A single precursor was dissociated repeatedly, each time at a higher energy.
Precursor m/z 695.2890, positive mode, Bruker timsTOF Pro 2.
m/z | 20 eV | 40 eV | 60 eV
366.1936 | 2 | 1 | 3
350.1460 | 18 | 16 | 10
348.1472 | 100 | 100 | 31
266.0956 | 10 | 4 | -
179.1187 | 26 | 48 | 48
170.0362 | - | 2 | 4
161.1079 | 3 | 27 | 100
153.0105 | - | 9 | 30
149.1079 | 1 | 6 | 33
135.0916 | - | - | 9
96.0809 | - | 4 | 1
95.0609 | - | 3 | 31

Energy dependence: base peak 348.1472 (C18H23ClN3O2+) at low CE -> 161.1079 (C10H13N2+) at high CE.
Q: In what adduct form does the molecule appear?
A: [2M+H]+
Q: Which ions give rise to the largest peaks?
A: 348.1472 C18H23ClN3O2+; 179.1187 C10H15N2O+; 161.1079 C10H13N2+; 153.0105 C8H6ClO+; 149.1079 C9H13N2+; 95.0609 C5H7N2+
Q: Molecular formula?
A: C18H22ClN3O2
Q: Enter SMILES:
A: Cc1ccc(C(=O)NC(c2cnn(C)c2)C2(CO)CCC2)c(Cl)c1
